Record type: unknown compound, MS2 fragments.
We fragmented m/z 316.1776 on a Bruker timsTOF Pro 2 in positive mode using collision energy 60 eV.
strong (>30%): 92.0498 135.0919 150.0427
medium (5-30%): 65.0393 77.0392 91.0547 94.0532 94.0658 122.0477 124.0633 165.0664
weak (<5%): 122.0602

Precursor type [M+H]+; M(neutral) = 316.1776 - 1.0073 = 315.1703 Da.
Elemental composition C16H21N5O2 (+2.5 ppm, RDBE 9), picked from 23 formulas within 10 ppm.
Which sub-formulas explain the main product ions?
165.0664 C8H9N2O2+, loss of C8H13N3
135.0919 C8H11N2+, loss of C8H11N3O2
122.0602 C7H8NO+, loss of C9H14N4O
94.0658 C6H8N+, loss of C10H14N4O2
94.0532 C5H6N2+, loss of C11H16N3O2
92.0498 C6H6N+, loss of C10H16N4O2
77.0392 C6H5+, loss of C10H17N5O2
Give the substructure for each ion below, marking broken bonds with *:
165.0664 *C(=O)Nc1nc(C)ccc1OC
135.0919 *Cc1cc(C2CC2)n(C)n1
122.0602 *c1nc(C)ccc1OC
94.0658 *c1ccc(C)nc1*
These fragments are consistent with 3-[(5-cyclopropyl-1-methyl-1H-pyrazol-3-yl)methyl]-1-(3-methoxy-6-methylpyridin-2-yl)urea, C16H21N5O2 (COc1ccc(C)nc1NC(=O)NCc1cc(C2CC2)n(C)n1).
